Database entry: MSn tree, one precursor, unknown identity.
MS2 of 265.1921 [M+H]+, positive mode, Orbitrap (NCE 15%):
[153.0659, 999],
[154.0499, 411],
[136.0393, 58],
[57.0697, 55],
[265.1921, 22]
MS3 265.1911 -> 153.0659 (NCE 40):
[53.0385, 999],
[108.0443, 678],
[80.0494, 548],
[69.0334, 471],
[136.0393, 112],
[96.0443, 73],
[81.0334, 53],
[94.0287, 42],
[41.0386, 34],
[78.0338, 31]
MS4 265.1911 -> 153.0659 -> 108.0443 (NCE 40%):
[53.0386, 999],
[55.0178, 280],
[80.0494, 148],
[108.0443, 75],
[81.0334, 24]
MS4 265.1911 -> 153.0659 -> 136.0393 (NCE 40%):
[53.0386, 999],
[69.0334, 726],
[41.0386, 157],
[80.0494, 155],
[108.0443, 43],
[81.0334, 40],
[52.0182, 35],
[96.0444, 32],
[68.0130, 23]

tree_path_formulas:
C15H25N2O2+ -(C8H16)-> C7H9N2O2+ -(CH3NO)-> C6H6NO+
C15H25N2O2+ -(C8H16)-> C7H9N2O2+ -(H3N)-> C7H6NO2+
Q: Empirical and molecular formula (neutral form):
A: C15H24N2O2
Q: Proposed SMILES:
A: CC(C)(C)CC(C)(C)NC(=O)c1ncoc1C1CC1
